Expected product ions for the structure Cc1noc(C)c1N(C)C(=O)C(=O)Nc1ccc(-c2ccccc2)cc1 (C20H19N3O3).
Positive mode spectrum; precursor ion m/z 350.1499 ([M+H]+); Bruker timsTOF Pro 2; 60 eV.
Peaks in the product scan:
strong (>30%): 168.081 [C12H10N+] 141.071 113.072 [C5H9N2O+]
medium (5-30%): 167.073 [C12H9N+] 155.082 [C7H11N2O2+] 152.063 [C12H8+] 125.035 123.056 [C6H7N2O+] 115.055 112.064 [C5H8N2O+] 86.060 70.066 [C4H8N+]
weak (<5%): 96.045 [C5H6NO+] 85.076 [C4H9N2+] 80.050 [C5H6N+] 71.061
